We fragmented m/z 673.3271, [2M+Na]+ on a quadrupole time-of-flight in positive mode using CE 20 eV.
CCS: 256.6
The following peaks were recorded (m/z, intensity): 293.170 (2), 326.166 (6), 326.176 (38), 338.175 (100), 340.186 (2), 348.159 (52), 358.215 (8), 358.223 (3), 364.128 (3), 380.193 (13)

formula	C20H23NO3
